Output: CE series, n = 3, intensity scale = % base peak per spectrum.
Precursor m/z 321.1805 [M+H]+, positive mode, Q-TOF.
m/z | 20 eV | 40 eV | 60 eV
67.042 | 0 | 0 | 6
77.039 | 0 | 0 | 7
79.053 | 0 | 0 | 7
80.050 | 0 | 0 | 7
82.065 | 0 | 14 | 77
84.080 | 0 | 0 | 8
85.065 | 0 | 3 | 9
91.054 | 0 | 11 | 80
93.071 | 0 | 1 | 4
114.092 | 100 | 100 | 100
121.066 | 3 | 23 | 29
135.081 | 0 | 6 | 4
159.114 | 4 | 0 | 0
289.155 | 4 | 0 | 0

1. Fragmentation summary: 121.066 C8H9O+, 114.092 C6H12NO+, 91.054 C7H7+, 82.065 C5H8N+
2. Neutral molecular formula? C17H24N2O4
3. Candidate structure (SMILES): C(OC)C1(C(N)=O)CCCN1C(=O)CCc1ccccc1OC
